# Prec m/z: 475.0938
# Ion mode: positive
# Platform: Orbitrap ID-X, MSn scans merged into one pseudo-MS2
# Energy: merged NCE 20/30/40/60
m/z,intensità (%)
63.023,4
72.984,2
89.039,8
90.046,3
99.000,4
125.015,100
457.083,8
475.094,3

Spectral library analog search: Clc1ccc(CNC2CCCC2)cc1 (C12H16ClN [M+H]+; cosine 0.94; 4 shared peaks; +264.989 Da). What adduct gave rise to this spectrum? [M+H]+. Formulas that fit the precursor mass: C22H20Cl2N4O4 (+0.8 ppm), C14H26ClF2O11P (-0.9 ppm), C34H12F2O (+1.9 ppm); 239 CHNOPSFCl formulas within 5 ppm. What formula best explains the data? C22H20Cl2N4O4. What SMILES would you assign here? Cn1c(=O)n(CCCO)c(=O)c2c1nc(Oc1cccc(Cl)c1)n2Cc1ccc(Cl)cc1.
